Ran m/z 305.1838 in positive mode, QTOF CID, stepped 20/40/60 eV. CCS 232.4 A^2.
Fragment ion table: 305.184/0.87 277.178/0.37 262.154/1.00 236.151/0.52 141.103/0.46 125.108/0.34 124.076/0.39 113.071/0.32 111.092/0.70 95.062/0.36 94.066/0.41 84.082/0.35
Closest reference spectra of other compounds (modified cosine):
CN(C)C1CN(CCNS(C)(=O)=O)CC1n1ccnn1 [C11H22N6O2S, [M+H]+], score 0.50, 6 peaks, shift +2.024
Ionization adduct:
[M+H]+
Neutral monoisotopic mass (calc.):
304.1760
Molecular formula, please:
C13H20N8O
MS2 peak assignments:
236.151 C11H18N5O+; 141.103 C7H13N2O+; 124.076 C7H10NO+; 111.092 C6H11N2+; 94.066 C6H8N+
Identify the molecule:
1-[(3R,4S)-3-(dimethylamino)-4-(1H-1,2,3-triazol-1-yl)pyrrolidin-1-yl]-3-(1H-1,2,3-triazol-1-yl)propan-1-one
Assigned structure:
CN(C)C1CN(C(=O)CCn2ccnn2)CC1n1ccnn1
